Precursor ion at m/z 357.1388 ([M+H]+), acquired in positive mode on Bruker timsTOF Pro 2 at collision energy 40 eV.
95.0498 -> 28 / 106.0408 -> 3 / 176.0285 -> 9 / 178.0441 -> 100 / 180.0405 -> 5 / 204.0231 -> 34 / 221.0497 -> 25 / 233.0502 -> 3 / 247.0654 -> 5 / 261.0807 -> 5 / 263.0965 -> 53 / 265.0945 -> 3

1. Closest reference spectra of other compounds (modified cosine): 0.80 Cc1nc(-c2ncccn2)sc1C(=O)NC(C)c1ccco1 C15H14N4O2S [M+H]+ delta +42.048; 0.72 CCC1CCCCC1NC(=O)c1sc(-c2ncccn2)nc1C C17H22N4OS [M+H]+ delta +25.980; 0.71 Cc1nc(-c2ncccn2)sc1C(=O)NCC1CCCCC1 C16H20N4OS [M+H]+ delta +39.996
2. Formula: C18H20N4O2S
3. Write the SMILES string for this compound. Cc1ccc(CN(C(=O)c2sc(-c3ncccn3)nc2C)C(C)C)o1
